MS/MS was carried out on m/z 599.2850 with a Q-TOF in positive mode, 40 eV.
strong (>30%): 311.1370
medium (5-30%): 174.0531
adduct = [2M+Na]+
formula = C16H20N2O3
smiles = CCc1cccc(C(=O)NC2C3CCC(C3)C2C(=O)O)n1
name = rac-(1R,2S,3R,4S)-3-(6-ethylpyridine-2-amido)bicyclo[2.2.1]heptane-2-carboxylic acid
